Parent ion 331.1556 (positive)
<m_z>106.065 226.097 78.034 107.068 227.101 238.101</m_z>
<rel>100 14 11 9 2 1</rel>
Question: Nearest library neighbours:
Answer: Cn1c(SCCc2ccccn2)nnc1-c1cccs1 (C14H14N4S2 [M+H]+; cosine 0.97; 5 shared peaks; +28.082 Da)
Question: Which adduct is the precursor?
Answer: [M+H-H2O]+
Question: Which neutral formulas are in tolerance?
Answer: C11H22FN8O2P (+0.4 ppm), C20H20N4O2 (+0.8 ppm), C17H21FN4O3 (-2.5 ppm), C8H17F5N10 (+8.9 ppm), C17H30ClO3P (-9.3 ppm); 62 CHNOPSFCl formulas within 10 ppm
Question: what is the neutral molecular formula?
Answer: C20H20N4O2
Question: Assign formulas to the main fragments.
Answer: 226.097 C13H12N3O+; 106.065 C7H8N+; 78.034 C5H4N+
Question: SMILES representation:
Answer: Cc1ccc(C(=O)Nc2ccccc2NCCc2ccccn2)c(=O)[nH]1
Question: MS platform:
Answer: Bruker timsTOF Pro 2
Question: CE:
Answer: 40 eV
Question: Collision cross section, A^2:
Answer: 175.6
